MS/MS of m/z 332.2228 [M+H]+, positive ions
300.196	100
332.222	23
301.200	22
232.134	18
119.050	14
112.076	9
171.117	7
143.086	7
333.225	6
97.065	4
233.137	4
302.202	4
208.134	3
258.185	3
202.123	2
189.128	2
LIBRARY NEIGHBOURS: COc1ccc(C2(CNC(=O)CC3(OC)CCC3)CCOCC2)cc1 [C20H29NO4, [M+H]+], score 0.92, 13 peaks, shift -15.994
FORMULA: C20H29NO3
FRAGMENTS: 300.196 C19H26NO2+; 232.134 C14H18NO2+; 112.076 C6H10NO+
SMILES: COC1(CC(=O)NCC2(c3ccccc3C)CCOCC2)CCC1
NAME: 2-(1-methoxycyclobutyl)-N-{[4-(2-methylphenyl)oxan-4-yl]methyl}acetamide
INSTRUMENT: Bruker timsTOF Pro 2
COLLISION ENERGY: 20 eV
CCS: 181.6
